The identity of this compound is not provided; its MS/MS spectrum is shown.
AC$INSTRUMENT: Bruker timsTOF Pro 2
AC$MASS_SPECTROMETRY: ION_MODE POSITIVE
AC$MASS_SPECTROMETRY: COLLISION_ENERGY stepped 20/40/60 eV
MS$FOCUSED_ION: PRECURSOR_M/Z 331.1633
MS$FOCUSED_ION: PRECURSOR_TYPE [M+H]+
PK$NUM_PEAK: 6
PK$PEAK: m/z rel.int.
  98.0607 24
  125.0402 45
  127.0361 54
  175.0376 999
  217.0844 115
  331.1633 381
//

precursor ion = C16H22F3N2O2+
fragments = 217.0844 C11H12F3O+; 175.0376 C8H6F3O+
formula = C16H21F3N2O2
smiles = CC(C)Oc1ccc(CNC(=O)C2CCNC2)c(C(F)(F)F)c1
